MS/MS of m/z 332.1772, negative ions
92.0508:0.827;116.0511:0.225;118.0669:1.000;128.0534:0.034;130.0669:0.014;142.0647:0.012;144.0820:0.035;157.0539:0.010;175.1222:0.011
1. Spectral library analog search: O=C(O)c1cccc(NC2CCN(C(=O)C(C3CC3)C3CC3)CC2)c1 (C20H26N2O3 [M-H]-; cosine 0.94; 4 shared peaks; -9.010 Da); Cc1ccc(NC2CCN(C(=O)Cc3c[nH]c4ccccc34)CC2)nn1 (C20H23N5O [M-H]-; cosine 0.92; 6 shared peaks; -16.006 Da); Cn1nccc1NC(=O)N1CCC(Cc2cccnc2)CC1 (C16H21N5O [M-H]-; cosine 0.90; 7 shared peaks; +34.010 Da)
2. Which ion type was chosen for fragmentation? [M-H]-
3. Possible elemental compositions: C21H23N3O (+1.1 ppm), C10H25F2N5O5 (+6.3 ppm), C16H29FNO3P (-7.3 ppm), C12H26F3N3O4 (-9.2 ppm); 27 CHNOPSFCl formulas within 10 ppm
4. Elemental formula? C21H23N3O
5. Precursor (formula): C21H22N3O-
6. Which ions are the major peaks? 144.0820 C10H10N-; 118.0669 C8H8N-; 116.0511 C8H6N-; 92.0508 C6H6N-
7. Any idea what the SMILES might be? O=C(Cc1c[nH]c2ccccc12)N1CCC(Nc2ccccc2)CC1
8. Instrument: Bruker timsTOF Pro 2
9. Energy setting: 60 eV
10. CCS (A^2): 180.4
